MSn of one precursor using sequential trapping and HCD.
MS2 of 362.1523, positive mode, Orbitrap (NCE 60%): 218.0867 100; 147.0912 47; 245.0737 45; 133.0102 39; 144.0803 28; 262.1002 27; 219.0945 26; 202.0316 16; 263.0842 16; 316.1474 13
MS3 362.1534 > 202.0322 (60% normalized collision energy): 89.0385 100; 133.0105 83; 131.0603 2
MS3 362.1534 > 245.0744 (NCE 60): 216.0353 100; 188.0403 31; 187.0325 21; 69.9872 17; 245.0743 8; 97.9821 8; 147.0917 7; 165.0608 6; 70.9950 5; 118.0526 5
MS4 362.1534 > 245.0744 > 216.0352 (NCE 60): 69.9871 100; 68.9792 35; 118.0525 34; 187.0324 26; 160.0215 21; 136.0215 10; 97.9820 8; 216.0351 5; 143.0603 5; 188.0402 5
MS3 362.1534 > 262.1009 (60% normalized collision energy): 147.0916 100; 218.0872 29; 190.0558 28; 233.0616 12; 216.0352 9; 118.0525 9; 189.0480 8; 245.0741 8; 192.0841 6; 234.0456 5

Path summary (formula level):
C18H24N3O3S+ -(C7H16N2O2)-> C11H8NOS+
C18H24N3O3S+ -(C5H11NO2)-> C13H13N2OS+ -(C2H5)-> C11H8N2OS+
C18H24N3O3S+ -(C5H8O2)-> C13H16N3OS+
Adduct	[M+H]+
Formula	C18H23N3O3S
Smiles	CCCc1cc(-c2nc(CC(=O)NC(C(=O)O)C(C)C)cs2)ccn1
